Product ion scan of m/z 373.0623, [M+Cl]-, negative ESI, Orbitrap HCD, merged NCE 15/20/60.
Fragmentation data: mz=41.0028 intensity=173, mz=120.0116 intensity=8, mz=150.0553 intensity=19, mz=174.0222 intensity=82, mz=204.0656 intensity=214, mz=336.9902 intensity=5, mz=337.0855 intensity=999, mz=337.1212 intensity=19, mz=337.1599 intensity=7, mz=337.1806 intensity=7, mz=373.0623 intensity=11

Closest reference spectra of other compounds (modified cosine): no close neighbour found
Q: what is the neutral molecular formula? C15H18N2O5S
Top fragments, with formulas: 337.0855 C15H17N2O5S-; 204.0656 C11H10NO3-; 41.0028 C2HO-
What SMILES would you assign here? C1(S(=O)(=O)N2CC(C(=O)Nc3ccc(C(=O)OC)cc3)C2)CC1
